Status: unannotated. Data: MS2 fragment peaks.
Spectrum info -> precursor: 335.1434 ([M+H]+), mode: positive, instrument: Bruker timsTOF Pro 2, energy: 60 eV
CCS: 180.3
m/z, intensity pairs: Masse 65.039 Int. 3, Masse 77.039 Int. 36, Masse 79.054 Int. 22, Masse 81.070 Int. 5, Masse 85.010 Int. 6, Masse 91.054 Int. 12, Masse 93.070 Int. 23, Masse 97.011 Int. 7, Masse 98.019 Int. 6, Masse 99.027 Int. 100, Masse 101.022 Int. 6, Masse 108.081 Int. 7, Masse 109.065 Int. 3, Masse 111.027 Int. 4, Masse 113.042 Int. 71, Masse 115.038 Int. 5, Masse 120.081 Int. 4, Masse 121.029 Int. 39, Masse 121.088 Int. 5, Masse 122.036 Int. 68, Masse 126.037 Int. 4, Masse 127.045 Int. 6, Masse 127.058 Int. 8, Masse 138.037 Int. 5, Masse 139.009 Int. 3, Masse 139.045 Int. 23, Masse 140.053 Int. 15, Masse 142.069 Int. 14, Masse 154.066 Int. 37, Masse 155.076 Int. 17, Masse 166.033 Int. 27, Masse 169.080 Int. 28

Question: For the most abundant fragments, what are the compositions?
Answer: 169.080 C8H13N2S+; 166.033 C8H8NOS+; 122.036 C7H6O2+; 121.029 C7H5O2+; 77.039 C6H5+
Question: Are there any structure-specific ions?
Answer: 77.039 = phenyl
Question: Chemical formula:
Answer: C17H22N2O3S
Question: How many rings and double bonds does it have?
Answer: 8
Question: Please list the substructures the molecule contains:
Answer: amide; methoxy; benzene ring; thiazole
Question: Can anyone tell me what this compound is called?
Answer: N-[(4-tert-butyl-1,3-thiazol-2-yl)methyl]-2-(2-methoxyphenoxy)acetamide
Question: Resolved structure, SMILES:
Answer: COc1ccccc1OCC(=O)NCc1nc(C(C)(C)C)cs1
